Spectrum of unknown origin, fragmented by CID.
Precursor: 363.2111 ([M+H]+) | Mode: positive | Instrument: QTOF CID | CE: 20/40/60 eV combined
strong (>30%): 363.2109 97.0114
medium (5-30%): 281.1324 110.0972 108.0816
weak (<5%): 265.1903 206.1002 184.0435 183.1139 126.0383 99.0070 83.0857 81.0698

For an [M+H]+ ion, the uncharged species has mass 363.2111 - 1.0073 = 362.2038 Da.
For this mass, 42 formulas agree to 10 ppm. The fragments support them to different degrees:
C20H30N2O2S +2.8 ppm, 97%
C12H26N8O5 +3.3 ppm, 99%
C16H30N2O7 -4.1 ppm, 99%
C20H30N2O2S or C12H26N8O5? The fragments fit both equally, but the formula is C20H30N2O2S (+2.8 ppm, RDBE 7).
Observed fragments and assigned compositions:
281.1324 C14H21N2O2S+, loss of C6H10
110.0972 C7H12N+, loss of C13H19NO2S
108.0816 C7H10N+, loss of C13H21NO2S
97.0114 C5H5S+, loss of C15H26N2O2
83.0857 C6H11+, loss of C14H20N2O2S
Likely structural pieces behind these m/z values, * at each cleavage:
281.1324 *OCC(=O)N(Cc1ccsc1)C1CC12CCNCC2
110.0972 *C1CC12CCNCC2
108.0816 *C1CC12CCNCC2
97.0114 *Cc1ccsc1
We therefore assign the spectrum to O=C(COC1CCCCC1)N(Cc1ccsc1)C1CC12CCNCC2, a compound of formula C20H30N2O2S.
